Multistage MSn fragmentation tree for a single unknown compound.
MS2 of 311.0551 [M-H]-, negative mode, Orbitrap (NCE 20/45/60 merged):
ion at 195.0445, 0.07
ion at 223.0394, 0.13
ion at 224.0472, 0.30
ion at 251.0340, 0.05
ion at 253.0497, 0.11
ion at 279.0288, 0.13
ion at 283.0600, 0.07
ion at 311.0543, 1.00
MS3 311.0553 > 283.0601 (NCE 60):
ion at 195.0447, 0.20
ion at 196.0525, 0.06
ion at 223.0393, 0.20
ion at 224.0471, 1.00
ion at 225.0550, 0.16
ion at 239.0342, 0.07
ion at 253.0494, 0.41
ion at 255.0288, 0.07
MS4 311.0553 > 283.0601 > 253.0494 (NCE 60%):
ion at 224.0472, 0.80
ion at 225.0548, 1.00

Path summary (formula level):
C17H11O6- -(CO)-> C16H11O5- -(CH2O)-> C15H9O4-
Neutral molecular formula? C17H12O6
Name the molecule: aloesaponarin I
Identify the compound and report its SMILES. COC(=O)c1c(O)cc2c(c1C)C(=O)c1c(O)cccc1C2=O
